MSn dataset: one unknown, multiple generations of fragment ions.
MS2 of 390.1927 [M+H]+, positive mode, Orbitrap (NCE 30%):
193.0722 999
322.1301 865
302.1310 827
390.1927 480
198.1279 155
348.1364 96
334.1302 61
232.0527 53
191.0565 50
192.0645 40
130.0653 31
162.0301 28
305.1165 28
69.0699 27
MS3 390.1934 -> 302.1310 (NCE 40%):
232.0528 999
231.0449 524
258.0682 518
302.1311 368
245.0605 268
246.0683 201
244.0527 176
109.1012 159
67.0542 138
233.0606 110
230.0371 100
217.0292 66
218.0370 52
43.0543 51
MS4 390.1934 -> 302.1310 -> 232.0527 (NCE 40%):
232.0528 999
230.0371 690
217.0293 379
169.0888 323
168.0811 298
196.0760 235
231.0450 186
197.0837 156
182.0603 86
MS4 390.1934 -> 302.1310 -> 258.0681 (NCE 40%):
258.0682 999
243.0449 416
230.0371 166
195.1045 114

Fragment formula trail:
C22H24N5O2+ -(C3H8N2O)-> C19H16N3O+ -(C3H8)-> C16H8N3O+
formula	C22H23N5O2
smiles	C=CC(C)(C)C12CC3C(=O)NC(=Cc4cnc[nH]4)C(=O)N3C1Nc1ccccc12
name	Roquefortine C
reported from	Penicillium roqueforti, Penicillium solitum, Penicillium oxalicum, Penicillium hirsutum and 8 more
